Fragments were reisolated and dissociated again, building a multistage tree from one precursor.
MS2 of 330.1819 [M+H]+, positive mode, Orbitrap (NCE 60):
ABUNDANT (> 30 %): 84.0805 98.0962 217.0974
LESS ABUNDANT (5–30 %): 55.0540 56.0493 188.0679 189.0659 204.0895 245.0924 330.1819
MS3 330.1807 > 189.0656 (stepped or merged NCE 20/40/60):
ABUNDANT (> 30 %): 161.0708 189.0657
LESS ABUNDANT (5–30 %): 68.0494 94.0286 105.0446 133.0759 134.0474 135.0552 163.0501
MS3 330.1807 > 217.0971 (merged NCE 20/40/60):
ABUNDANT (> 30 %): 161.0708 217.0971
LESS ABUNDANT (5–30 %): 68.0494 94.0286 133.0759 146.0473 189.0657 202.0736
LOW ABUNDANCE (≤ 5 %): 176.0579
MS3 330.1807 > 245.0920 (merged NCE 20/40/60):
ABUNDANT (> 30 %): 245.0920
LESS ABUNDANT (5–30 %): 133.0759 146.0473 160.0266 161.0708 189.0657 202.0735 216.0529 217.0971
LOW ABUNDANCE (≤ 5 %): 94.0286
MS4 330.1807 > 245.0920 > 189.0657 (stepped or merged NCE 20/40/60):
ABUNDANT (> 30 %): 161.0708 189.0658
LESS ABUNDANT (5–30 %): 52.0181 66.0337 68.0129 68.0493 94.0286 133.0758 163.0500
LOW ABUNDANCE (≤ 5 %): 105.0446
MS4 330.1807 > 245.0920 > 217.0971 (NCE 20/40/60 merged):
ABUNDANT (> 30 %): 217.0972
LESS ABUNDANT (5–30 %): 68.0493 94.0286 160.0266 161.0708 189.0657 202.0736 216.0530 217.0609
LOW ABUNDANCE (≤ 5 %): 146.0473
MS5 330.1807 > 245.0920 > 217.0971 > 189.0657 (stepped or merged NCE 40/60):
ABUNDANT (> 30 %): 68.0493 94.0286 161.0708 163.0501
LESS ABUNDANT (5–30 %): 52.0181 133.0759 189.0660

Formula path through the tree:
C18H24N3O3+ -(C8H15NO)-> C10H9N2O2+
C18H24N3O3+ -(C6H11NO)-> C12H13N2O2+
C18H24N3O3+ -(C5H11N)-> C13H13N2O3+ -(C3H4O)-> C10H9N2O2+
C18H24N3O3+ -(C5H11N)-> C13H13N2O3+ -(CO)-> C12H13N2O2+ -(C2H4)-> C10H9N2O2+
FORMULA	C18H23N3O3
SMILES	CCc1nc2cc3c(cc2n1CC(=O)N1CCCCC1)OCCO3
